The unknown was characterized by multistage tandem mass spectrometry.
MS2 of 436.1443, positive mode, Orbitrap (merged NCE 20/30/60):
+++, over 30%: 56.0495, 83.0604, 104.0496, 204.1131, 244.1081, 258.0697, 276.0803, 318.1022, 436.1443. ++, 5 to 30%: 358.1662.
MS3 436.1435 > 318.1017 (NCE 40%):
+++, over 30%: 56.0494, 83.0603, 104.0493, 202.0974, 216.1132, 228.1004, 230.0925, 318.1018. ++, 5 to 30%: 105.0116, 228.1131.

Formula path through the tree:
C22H22N5O3S+ -(C8H6O)-> C14H16N5O2S+
- What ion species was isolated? [M+H]+
- What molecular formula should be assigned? C22H21N5O3S
- Compound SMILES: Cc1c(NC(=O)CSc2nnc(Cc3ccccc3)o2)c(=O)n(-c2ccccc2)n1C
